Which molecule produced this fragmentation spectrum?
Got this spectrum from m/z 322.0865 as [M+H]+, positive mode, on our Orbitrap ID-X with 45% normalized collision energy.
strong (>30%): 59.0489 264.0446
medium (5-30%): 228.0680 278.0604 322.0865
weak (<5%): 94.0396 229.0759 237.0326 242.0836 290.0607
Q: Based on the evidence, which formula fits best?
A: C14H13ClFN5O
Q: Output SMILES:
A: COCCn1cnc2c(Nc3ccc(Cl)c(F)c3)ncnc21
